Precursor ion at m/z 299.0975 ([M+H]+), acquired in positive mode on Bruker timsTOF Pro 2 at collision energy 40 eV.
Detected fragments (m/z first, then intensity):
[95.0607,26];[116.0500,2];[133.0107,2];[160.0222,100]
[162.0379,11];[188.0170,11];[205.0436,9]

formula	C15H14N4OS
smiles	Cc1cc(CNC(=O)c2cnc(-c3ccccc3)s2)[nH]n1
